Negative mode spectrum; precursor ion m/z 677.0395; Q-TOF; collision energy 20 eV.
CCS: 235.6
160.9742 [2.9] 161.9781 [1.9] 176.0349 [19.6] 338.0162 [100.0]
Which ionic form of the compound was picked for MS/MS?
[2M-H]-
Formula:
C14H13NO5S2
Product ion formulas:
338.0162 C14H12NO5S2-, 176.0349 C9H6NO3-
Structure, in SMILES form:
CS(=O)(=O)c1ccsc1C(=O)NCc1cccc(C(=O)O)c1
